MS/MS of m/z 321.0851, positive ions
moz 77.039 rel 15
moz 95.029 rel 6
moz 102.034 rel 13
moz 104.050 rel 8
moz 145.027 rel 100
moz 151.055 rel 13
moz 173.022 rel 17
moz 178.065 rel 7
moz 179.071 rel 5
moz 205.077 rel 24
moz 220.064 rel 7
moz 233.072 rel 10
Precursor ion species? [M+H]+
So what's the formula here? C16H11F3N2O2
What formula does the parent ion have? C16H12F3N2O2+
Key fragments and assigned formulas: 233.072 C15H9N2O+, 173.022 C8H4F3O+, 145.027 C7H4F3+, 102.034 C7H4N+, 77.039 C6H5+
Diagnostic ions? 77.039 = phenyl
Molecular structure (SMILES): O=C1CN(C(=O)c2ccccc2C(F)(F)F)c2ccccc2N1
Which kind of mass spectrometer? Bruker timsTOF Pro 2
Which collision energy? 60 eV
CCS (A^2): 161.1
